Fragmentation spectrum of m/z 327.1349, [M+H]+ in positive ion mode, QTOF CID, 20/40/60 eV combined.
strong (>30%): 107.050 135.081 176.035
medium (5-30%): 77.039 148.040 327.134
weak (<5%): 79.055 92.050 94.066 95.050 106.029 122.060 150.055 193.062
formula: C18H18N2O4
groups: amide, lactam, phenol, benzene ring
smiles: CC(Cc1ccc(O)cc1)NC(=O)c1ccc2c(c1)OCC(=O)N2
